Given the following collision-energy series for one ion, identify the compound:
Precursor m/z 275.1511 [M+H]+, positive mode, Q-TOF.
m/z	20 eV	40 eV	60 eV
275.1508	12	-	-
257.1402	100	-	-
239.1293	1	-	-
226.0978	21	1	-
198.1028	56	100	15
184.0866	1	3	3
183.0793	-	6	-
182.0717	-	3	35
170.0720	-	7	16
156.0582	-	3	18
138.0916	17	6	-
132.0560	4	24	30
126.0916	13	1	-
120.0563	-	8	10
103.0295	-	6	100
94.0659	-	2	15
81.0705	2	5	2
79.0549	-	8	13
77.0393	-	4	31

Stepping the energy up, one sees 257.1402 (C14H17N4O+) lose its lead to 103.0295 (C6H3N2+).
1. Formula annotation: C14H18N4O2
2. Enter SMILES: CNC(=O)CC1(O)CCCN(c2cccc(C#N)n2)C1
3. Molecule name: 2-[1-(6-cyanopyridin-2-yl)-3-hydroxypiperidin-3-yl]-N-methylacetamide
